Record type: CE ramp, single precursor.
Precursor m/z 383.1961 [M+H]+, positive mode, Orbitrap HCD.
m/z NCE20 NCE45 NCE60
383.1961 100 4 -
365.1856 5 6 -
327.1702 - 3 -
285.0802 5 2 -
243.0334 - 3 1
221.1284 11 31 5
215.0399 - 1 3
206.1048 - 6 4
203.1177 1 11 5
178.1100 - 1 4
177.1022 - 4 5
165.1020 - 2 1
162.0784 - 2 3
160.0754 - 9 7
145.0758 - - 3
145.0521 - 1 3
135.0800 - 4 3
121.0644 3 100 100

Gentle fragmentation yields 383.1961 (C22H27N2O4+) as the main ion, while stronger fragmentation makes 121.0644 (C8H9O+) the main ion.
{"fragments": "221.1284 C12H17N2O2+, 203.1177 C12H15N2O+, 121.0644 C8H9O+", "formula": "C22H26N2O4", "smiles": "COc1ccc(CCC(=O)Nc2ccc(OC)c(N3CCCCC3=O)c2)cc1"}
